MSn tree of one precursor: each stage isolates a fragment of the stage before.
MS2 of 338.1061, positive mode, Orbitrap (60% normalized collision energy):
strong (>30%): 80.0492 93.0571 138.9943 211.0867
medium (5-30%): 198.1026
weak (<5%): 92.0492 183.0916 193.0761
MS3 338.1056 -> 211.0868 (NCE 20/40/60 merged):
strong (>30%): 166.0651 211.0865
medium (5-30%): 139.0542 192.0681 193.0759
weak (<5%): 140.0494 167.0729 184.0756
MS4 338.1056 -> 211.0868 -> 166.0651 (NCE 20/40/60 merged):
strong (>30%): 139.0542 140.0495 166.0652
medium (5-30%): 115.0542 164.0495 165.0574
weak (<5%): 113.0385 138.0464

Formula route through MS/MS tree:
C19H17ClN3O+ -(C6H6ClN)-> C13H11N2O+ -(CH3NO)-> C12H8N+
{"adduct": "[M+H]+", "formula": "C19H16ClN3O", "smiles": "N(Cc1ccncc1)c1cccc(NC(=O)c2ccccc2Cl)c1"}
